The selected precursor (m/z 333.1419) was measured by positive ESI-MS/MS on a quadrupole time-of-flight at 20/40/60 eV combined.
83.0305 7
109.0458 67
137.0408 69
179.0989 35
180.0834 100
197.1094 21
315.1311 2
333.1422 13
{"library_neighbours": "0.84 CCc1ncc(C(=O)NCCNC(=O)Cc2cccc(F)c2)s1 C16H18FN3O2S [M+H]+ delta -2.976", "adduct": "[M+H]+", "formula": "C18H18F2N2O2", "smiles": "Cc1cc(F)cc(C(=O)NCCNC(=O)Cc2ccc(F)cc2)c1", "name": "N-{2-[(3-fluoro-5-methylphenyl)formamido]ethyl}-2-(4-fluorophenyl)acetamide"}
